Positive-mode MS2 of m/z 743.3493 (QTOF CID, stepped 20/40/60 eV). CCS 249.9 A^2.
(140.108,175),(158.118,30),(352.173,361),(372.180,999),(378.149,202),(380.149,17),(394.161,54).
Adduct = [2M+H]+
Formula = C19H24F3NO3
Groups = carboxylic acid; amide; benzene ring; piperidine; trifluoromethyl
Smiles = CC(CC(=O)N1CCCC(CCC(=O)O)C1)c1ccccc1C(F)(F)F
Name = 3-(1-{3-[2-(trifluoromethyl)phenyl]butanoyl}piperidin-3-yl)propanoic acid
